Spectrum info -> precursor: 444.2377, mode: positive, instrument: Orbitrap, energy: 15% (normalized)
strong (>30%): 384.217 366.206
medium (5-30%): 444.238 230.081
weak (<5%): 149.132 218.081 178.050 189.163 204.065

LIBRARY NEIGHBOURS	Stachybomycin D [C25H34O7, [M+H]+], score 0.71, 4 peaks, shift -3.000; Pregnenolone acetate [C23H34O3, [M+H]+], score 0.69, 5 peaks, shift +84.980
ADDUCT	[M+H]+
FORMULA	C25H33NO6
RDBE	10
CLASS	Isoindoles and derivatives / Isoindoles
NAME	Chartarlactam K
SMILES	CC(=O)OC1C(O)CC2(C)C(CCC(C)C23Cc2c(O)cc4c(c2O3)CNC4=O)C1(C)C
REPORTED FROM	Stachybotrys chartarum
